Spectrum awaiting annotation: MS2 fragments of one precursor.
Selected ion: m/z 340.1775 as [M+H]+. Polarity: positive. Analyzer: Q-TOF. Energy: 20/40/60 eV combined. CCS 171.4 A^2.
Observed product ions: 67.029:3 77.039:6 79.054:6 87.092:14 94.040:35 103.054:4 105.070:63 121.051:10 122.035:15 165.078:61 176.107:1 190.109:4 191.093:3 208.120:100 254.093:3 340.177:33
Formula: C18H21N5O2
Groups: amide, aniline nitrogen, benzene ring, piperazine
Smiles: Cc1ccc(CC(=O)N2CCN(C(=O)c3nccnc3N)CC2)cc1
